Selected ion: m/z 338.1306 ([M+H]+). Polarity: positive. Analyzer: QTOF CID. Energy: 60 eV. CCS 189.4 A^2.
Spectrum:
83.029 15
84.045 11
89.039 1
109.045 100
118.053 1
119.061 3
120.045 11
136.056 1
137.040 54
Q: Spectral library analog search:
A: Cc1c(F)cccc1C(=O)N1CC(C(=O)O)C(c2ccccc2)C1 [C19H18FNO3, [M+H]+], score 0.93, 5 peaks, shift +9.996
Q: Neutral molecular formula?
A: C19H16FN3O2
Q: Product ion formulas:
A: 137.040 C8H6FO+, 120.045 C7H6NO+, 109.045 C7H6F+
Q: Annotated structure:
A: Cc1cc(=O)[nH]c(-c2ccc(NC(=O)c3cc(F)ccc3C)cc2)n1
